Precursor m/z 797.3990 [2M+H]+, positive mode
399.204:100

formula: C21H26N4O4
instrument: Bruker timsTOF Pro 2
collision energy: 20 eV
ccs: 276.5
